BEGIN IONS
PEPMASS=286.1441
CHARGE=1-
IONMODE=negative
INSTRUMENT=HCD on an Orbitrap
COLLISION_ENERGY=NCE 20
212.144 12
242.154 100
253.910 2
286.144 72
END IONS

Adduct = [M-H]-
Formula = C17H21NO3
Neutral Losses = CO2 (carbon dioxide) to 242.154
Class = Indolyl carboxylic acids and derivatives
Name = etodolac
Smiles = CCc1cccc2c3c([nH]c12)C(CC)(CC(=O)O)OCC3
